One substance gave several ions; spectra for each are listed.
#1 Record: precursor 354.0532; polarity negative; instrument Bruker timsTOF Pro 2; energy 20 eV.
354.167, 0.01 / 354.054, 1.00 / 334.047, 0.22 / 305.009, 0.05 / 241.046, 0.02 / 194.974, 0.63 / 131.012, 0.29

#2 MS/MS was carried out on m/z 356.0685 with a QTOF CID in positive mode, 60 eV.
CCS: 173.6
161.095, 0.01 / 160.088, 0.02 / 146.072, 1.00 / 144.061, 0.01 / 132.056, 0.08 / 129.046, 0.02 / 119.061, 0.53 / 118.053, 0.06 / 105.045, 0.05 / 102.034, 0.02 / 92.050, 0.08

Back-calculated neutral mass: 355.0605 from 354.0532 as [M-H]-, 355.0612 from 356.0685 as [M+H]+.
1. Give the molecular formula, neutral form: C15H12F3N3O2S
2. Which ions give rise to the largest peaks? from the [M+H]+ precursor, 146.072 C8H8N3+, 119.061 C7H7N2+, 118.053 C7H6N2+
3. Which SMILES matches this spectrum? Fc1c(F)ccc(S(=O)(=O)Nc2cc(C#N)ccc2NCC)c1F
4. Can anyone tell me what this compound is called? N-[5-cyano-2-(ethylamino)phenyl]-2,3,4-trifluorobenzene-1-sulfonamide
